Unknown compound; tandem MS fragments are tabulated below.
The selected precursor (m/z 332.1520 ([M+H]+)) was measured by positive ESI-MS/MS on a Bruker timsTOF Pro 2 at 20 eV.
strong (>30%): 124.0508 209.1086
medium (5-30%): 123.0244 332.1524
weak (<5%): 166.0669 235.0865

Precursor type [M+H]+; M(neutral) = 332.1520 - 1.0073 = 331.1447 Da.
Elemental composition C16H18FN5O2 (+0.8 ppm, RDBE 10), picked from 42 formulas within 10 ppm.
Assign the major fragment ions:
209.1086 C11H14FN2O+, loss of C5H5N3O
124.0508 C5H6N3O+, loss of C11H13FN2O
123.0244 C7H4FO+, loss of C9H15N5O
Substructures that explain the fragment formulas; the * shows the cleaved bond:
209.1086 *N1CCN(C(=O)c2ccc(F)cc2)CC1
124.0508 *C(=O)Nc1ccnn1C
123.0244 *C(=O)c1ccc(F)cc1
Answer: 4-(4-fluorobenzoyl)-N-(1-methyl-1H-pyrazol-5-yl)piperazine-1-carboxamide; C16H18FN5O2; Cn1nccc1NC(=O)N1CCN(C(=O)c2ccc(F)cc2)CC1
